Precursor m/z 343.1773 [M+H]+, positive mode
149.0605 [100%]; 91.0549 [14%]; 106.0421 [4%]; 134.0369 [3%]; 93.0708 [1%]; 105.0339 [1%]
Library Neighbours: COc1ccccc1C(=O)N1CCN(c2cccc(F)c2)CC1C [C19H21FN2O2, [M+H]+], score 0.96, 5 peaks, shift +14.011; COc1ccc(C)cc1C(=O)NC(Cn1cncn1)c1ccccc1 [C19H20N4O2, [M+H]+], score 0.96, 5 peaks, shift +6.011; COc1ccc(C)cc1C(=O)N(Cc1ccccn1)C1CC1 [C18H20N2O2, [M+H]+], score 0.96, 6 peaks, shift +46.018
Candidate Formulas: C15H23FN4O4 (-0.9 ppm), C9H24FN8O3P (+2.1 ppm), C18H22N4O3 (+2.4 ppm), C18H30O2S2 (+3.8 ppm), C11H27N4O6P (+9.4 ppm); 46 CHNOPSFCl formulas within 10 ppm
Formula: C18H22N4O3
Precursor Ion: C18H23N4O3+
Smiles: COc1ccnc(N2CCN(C(=O)c3cc(C)ccc3OC)CC2)n1
Name: 4-methoxy-2-[4-(2-methoxy-5-methylbenzoyl)piperazin-1-yl]pyrimidine
Instrument: Bruker timsTOF Pro 2
Collision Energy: 40 eV
Ccs: 180.0
